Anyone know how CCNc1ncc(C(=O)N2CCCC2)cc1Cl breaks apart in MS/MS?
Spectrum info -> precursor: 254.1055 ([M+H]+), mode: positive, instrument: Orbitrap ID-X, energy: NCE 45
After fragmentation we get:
44.050: 5 [C2H6N+] | 55.054: 10 [C4H7+] | 70.029: 7 [C3H4NO+] | 70.065: 35 [C4H8N+] | 87.995: 8 | 98.060: 6 [C5H8NO+] | 111.995: 4 [C5H3ClN+] | 116.026: 21 | 127.006: 4 [C5H4ClN2+] | 139.990: 6 [C6H3ClNO+] | 155.001: 40 [C6H4ClN2O+] | 157.016: 100 [C6H6ClN2O+] | 183.032: 54 [C8H8ClN2O+] | 185.048: 57 [C8H10ClN2O+] | 226.074: 17 [C10H13ClN3O+] | 254.106: 16 [C12H17ClN3O+]
